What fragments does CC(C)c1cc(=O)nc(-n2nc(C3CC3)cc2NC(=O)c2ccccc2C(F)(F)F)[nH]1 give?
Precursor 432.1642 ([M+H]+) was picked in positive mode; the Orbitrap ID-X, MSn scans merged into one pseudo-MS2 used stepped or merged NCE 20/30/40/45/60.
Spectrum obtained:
INTENSE [>30%]: 145.026 [C7H4F3+]	278.090 [C14H11F3N3+]
MODERATE [5-30%]: 75.004	75.023 [C6H3+]	95.029	113.040	123.035	125.020 [C7H3F2+]	153.038	173.021 [C8H4F3O+]	256.088 [C14H11FN3O+]	432.164 [C21H21F3N5O2+]
FAINT [<5%]: 51.004 [CHF2+]	53.039	57.013	68.995 [CF3+]	77.038 [C6H5+]	95.049	218.053	258.084 [C14H10F2N3+]
